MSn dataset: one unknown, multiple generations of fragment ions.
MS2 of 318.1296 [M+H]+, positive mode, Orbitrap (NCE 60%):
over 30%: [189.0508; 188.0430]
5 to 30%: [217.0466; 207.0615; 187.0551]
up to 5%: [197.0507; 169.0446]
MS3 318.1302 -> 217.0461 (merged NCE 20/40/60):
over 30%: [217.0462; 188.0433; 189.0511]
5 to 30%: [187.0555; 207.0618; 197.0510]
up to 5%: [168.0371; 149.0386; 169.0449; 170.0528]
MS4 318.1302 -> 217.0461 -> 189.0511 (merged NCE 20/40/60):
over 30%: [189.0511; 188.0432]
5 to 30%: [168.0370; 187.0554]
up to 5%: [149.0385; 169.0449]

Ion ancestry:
C18H18F2NO2+ -(C5H11NO)-> C13H7F2O+ -(CO)-> C12H7F2+
Formula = C18H17F2NO2
Smiles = c1ccc(C(=O)N2CCCC(O)C2)cc1-c1c(F)cccc1F
